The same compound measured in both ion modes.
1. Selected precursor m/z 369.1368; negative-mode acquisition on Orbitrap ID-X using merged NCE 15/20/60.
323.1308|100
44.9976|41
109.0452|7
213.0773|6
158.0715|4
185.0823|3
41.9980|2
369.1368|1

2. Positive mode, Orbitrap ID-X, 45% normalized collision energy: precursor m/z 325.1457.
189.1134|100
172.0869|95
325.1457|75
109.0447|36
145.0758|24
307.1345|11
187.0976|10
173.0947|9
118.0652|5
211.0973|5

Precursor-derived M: 324.1386 from 369.1368 as [M+HCOO]-, 324.1384 from 325.1457 as [M+H]+.
1. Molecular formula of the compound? C18H17FN4O
2. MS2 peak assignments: from the [M+H]+ precursor, 307.1345 C18H16FN4+; 189.1134 C10H13N4+; 187.0976 C10H11N4+; 172.0869 C10H10N3+; 109.0447 C7H6F+
3. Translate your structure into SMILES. n1ccc(-c2cncc(CNC(=O)Cc3ccc(F)cc3)c2)n1C
